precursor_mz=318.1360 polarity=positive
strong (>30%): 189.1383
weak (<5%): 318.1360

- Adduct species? [M+H]+
- Molecular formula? C17H20ClN3O
- Assign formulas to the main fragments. 189.1383 C12H17N2+
- Molecular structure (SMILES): c1(OCC2CCN(Cc3ccccn3)CC2)ccncc1Cl
- What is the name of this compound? 3-chloro-4-({1-[(pyridin-2-yl)methyl]piperidin-4-yl}methoxy)pyridine
- Which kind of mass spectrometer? Orbitrap ID-X
- Collision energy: NCE 15%
